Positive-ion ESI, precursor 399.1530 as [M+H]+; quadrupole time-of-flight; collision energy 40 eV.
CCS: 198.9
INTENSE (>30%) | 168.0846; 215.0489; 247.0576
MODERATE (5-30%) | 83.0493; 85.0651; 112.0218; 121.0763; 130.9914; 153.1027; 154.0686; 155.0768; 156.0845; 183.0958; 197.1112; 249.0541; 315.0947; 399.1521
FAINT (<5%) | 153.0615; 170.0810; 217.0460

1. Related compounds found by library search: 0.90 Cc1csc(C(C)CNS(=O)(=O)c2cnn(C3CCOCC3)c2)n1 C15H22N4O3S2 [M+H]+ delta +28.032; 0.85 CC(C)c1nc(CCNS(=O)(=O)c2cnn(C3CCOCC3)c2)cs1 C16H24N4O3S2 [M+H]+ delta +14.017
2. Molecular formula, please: C17H26N4O3S2
3. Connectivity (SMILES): CC(C)(C)c1csc(CCNS(=O)(=O)c2cnn(C3CCOCC3)c2)n1
